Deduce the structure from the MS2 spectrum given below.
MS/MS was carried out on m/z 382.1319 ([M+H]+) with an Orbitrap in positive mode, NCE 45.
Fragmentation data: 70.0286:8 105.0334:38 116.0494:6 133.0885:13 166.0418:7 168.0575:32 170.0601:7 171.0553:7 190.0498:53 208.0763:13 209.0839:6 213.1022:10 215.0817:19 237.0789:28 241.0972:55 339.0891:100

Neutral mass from [M+H]+: 382.1319 - 1.0073 = 381.1246 Da.
Taking C21H20ClN3O2 from the 57 candidates at 5 ppm (+0.6 ppm error, RDBE 13).
Observed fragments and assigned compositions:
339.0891 C19H16ClN2O2+, loss of C2H5N
241.0972 C14H13N2O2+, loss of C7H8ClN
237.0789 C12H14ClN2O+, loss of C9H7NO
215.0817 C12H11N2O2+, loss of C9H10ClN
168.0575 C9H11ClN+, loss of C12H10N2O2
These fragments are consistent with 1-(5-chloro-2-methylphenyl)-4-[(5-phenyl-3-isoxazolyl)carbonyl]piperazine, C21H20ClN3O2 (Cc1ccc(Cl)cc1N1CCN(C(=O)c2cc(-c3ccccc3)on2)CC1).
